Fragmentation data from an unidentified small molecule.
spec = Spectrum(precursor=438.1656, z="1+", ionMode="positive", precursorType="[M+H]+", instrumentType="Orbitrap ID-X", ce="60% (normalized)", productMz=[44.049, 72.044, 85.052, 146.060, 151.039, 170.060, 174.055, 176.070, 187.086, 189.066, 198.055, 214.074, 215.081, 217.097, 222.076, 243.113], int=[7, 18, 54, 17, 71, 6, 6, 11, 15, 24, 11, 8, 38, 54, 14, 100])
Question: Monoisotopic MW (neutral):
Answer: 437.1587
Question: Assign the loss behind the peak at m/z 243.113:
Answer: C9H9NO4
Question: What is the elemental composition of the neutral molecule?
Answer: C23H23N3O6
Question: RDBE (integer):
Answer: 14
Question: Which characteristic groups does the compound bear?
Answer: amide; benzene ring
Question: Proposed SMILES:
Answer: C(Cn1nc(-c2ccc(OCC)cc2)ccc1=O)NC(=O)COc1ccc2c(c1)OCO2
